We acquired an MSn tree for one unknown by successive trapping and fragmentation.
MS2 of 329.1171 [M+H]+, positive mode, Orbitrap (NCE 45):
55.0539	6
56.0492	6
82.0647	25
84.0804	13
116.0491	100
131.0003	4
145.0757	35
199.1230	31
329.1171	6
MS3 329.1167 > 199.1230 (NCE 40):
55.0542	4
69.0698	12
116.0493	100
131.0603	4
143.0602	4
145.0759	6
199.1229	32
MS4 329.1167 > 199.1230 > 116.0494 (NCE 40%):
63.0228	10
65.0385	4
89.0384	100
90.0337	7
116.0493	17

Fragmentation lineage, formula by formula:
C17H18ClN4O+ -(C4H3ClN2O)-> C13H15N2+ -(C5H9N)-> C8H6N+
- Which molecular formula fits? C17H17ClN4O
- Predicted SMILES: N#Cc1cccc(CN2CCC(Oc3ncc(Cl)cn3)CC2)c1
